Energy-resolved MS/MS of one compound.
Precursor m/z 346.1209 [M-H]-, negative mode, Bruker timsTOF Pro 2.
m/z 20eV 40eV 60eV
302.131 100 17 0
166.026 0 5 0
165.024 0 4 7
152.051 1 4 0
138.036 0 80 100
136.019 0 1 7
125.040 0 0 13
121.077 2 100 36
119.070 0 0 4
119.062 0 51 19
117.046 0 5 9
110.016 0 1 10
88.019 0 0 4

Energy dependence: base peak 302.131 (C16H17FN3O2-) at low CE -> 138.036 (C7H5FNO-) at high CE.
Formula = C17H18FN3O4
Smiles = COc1ccc(C(NC(=O)c2n[nH]c3c2CCCC3)C(=O)O)cc1F
Name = 2-(3-fluoro-4-methoxyphenyl)-2-[(4,5,6,7-tetrahydro-1H-indazol-3-yl)formamido]acetic acid
